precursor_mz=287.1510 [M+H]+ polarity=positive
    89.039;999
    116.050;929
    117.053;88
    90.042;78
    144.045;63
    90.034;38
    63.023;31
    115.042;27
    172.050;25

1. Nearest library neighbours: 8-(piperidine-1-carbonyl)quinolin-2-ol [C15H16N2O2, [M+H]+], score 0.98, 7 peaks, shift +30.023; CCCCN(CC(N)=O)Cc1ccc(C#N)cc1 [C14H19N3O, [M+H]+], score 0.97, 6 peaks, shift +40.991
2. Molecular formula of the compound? C15H18N4O2
3. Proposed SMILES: CC1(O)CCN(C(=O)c2cc(-c3ccncc3)[nH]n2)CC1
4. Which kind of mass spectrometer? Bruker timsTOF Pro 2
5. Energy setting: 60 eV
6. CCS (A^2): 176.1
